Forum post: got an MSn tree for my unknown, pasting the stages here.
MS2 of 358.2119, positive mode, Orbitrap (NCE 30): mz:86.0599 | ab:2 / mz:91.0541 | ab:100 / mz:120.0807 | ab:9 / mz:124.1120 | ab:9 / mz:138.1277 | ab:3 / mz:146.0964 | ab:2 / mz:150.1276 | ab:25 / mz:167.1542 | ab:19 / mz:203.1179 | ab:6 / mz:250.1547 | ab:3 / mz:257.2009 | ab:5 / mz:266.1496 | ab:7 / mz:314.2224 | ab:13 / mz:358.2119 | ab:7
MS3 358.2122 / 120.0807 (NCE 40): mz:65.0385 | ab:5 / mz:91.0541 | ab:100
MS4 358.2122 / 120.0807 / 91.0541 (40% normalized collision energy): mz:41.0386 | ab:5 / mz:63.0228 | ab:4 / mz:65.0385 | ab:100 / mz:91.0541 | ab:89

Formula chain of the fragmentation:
C20H28N3O3+, minus C12H18N2O3 gives C8H10N+, minus CH3N gives C7H7+
ADDUCT: [M+H]+
FORMULA: C20H27N3O3
SMILES: O=C(NCC(=O)N1CC(N2CC3CCCC3C2)C1)OCc1ccccc1
